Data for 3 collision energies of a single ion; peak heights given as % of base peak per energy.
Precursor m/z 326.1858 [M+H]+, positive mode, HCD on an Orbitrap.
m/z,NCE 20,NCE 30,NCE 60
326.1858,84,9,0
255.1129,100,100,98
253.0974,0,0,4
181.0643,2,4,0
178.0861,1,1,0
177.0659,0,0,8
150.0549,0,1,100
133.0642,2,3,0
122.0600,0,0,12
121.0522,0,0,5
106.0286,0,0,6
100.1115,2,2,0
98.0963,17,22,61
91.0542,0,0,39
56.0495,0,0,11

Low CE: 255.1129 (C15H15N2O2+) most intense. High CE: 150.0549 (C8H8NO2+) most intense.
Major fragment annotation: 255.1129 C15H15N2O2+, 150.0549 C8H8NO2+, 122.0600 C7H8NO+, 98.0963 C6H12N+, 91.0542 C7H7+, 56.0495 C3H6N+
What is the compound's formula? C19H23N3O2
Proposed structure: O=C(NCc1ccccc1)c1ccc(=O)n(CCN2CCCC2)c1
Common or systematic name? N-BENZYL-6-OXO-1-[2-(PYRROLIDIN-1-YL)ETHYL]-1,6-DIHYDROPYRIDINE-3-CARBOXAMIDE
